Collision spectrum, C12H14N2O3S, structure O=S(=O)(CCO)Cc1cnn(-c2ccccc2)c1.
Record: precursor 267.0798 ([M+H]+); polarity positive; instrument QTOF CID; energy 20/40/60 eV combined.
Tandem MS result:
strong (>30%): 130.066 157.077 158.084 267.081
medium (5-30%): 77.039
weak (<5%): 81.045 103.054 128.050
CCS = 160.6
